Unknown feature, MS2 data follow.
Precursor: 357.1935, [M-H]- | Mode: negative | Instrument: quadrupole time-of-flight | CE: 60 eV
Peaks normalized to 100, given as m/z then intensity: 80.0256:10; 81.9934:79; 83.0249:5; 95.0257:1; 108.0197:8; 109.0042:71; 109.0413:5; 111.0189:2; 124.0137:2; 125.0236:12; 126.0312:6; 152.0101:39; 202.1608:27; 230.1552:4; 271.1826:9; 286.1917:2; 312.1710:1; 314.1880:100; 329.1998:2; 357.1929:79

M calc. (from [M-H]-): 357.1935 + 1.0073 = 358.2008 Da
The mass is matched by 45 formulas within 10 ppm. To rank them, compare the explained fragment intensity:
C13H27N8O2P +3.7 ppm, 100%
C12H23FN10O2 +5.1 ppm, 100%
C19H26N4O3 +0.8 ppm, 99%
C16H27FN4O4 -2.4 ppm, 99%
Rather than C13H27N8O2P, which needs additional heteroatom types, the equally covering C19H26N4O3 is selected (+0.8 ppm, RDBE 9).
Fragment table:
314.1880 C18H24N3O2-, loss of isocyanic acid (CHNO)
202.1608 C14H20N-, loss of C5H5N3O3
152.0101 C5H2N3O3-, loss of C14H23N
126.0312 C4H4N3O2-, loss of C15H21NO
109.0042 C4HN2O2-, loss of C15H24N2O
108.0197 C4H2N3O-, loss of C15H23NO2
80.0256 C3H2N3-, loss of C16H23NO3
Possible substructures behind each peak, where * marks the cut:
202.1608 *N1CCC2(CC1)C1CC3CC(C1)CC2C3
152.0101 *C(=O)c1[nH]c(=O)[nH]c(=O)c1N
126.0312 *c1[nH]c(=O)[nH]c(=O)c1N
109.0042 *c1[nH]c(=O)[nH]c(=O)c1*
Best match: Nc1c(C(=O)N2CCC3(CC2)C2CC4CC(C2)CC3C4)[nH]c(=O)[nH]c1=O [C19H26N4O3]
